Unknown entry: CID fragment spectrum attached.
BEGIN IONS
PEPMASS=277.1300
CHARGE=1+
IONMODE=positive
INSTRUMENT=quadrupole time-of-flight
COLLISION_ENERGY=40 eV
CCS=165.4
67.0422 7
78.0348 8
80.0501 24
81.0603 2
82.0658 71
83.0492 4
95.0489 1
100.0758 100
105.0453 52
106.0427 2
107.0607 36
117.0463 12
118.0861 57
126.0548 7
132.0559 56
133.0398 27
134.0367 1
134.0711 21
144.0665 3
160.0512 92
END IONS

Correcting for [M+H]+, the parent compound comes out at 277.1300 - 1.0073 = 276.1227 Da.
Mass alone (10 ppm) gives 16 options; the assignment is C13H16N4O3, error +1.7 ppm, RDBE 8.
Assigned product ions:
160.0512 C8H6N3O+, loss of C5H11NO2
132.0559 C7H6N3+, loss of C6H11NO3
118.0861 C5H12NO2+, loss of C8H5N3O
107.0607 C6H7N2+, loss of C7H10N2O3
105.0453 C6H5N2+, loss of C7H12N2O3
100.0758 C5H10NO+, loss of C8H7N3O2
82.0658 C5H8N+, loss of C8H9N3O3
The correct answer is 4-hydroxy-2-(hydroxymethyl)-N-{pyrazolo[1,5-a]pyridin-3-yl}pyrrolidine-1-carboxamide, C13H16N4O3, SMILES O=C(Nc1cnn2ccccc12)N1CC(O)CC1CO.
This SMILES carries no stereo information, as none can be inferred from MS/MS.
